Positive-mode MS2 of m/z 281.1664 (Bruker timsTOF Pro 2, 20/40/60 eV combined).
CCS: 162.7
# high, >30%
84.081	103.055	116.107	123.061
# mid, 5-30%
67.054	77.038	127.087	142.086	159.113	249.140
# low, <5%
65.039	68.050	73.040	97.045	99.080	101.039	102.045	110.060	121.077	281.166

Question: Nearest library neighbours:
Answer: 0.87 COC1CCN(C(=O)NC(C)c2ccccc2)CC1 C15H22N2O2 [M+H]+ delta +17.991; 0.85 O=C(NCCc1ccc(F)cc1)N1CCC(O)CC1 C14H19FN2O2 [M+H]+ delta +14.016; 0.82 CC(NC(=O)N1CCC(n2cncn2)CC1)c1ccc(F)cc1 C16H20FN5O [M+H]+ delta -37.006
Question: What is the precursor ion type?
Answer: [M+H]+
Question: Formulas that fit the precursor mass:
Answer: C15H21FN2O2 (+1.5 ppm), C18H20N2O (+5.6 ppm), C15H24N2OS (-6.5 ppm), C10H24N4O3S (+7.9 ppm); 12 CHNOPSFCl formulas within 10 ppm
Question: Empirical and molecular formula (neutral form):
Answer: C15H21FN2O2
Question: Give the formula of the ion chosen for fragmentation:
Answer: C15H22FN2O2+
Question: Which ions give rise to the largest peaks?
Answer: 123.061 C8H8F+; 103.055 C8H7+; 84.081 C5H10N+
Question: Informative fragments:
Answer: 77.038 = phenyl
Question: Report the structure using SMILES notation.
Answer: COC1CC(CNC(=O)NC(C)c2ccc(F)cc2)C1
